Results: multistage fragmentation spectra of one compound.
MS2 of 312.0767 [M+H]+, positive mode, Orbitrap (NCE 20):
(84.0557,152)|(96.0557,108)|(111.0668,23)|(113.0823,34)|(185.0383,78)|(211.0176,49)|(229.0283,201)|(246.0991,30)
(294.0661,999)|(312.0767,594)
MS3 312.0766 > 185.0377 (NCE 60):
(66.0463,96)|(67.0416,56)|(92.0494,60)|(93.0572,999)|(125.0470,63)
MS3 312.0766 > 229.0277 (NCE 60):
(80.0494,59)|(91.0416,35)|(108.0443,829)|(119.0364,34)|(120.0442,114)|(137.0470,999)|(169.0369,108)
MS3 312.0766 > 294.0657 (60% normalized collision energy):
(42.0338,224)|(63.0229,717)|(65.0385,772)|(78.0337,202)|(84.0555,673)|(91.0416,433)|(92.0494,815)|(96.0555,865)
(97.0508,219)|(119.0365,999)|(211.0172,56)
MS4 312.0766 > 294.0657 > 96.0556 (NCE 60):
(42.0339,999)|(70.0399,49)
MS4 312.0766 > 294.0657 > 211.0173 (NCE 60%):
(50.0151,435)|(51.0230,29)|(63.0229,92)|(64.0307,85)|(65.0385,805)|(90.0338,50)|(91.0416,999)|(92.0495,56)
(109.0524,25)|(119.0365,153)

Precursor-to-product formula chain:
C11H14N5O4S+ -(C4H5N3O2)-> C7H9N2O2S+
C11H14N5O4S+ -(C3H5N3)-> C8H9N2O4S+
C11H14N5O4S+ -(H2O)-> C11H12N5O3S+ -(C7H6N2O3S)-> C4H6N3+
C11H14N5O4S+ -(H2O)-> C11H12N5O3S+ -(C3H5N3)-> C8H7N2O3S+
{"formula": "C11H13N5O4S", "smiles": "Cc1ncc(S(=O)(=O)NCc2nncn2C)cc1C(=O)O"}
